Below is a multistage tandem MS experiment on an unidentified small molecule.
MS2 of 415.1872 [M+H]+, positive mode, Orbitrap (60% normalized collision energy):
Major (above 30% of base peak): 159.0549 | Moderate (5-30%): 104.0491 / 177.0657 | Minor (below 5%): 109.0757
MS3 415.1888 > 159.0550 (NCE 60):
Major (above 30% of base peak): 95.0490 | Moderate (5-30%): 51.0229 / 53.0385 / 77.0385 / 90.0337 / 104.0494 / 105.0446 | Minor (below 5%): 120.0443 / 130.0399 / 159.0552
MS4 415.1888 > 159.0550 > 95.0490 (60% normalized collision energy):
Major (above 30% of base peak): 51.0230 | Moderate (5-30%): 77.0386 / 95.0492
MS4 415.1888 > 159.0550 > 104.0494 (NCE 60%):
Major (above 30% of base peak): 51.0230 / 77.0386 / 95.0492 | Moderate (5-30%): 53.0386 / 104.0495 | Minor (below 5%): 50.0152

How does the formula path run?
C23H23N6O2+ -(C14H16N4O)-> C9H7N2O+ -(C2HNO)-> C7H6N+
1. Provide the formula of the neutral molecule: C23H22N6O2
2. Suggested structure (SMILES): n1c(C(=O)Nc2ccc(NC(=O)c3cnc4n3CCC4)c(C)c2)c2ccccc2n1C
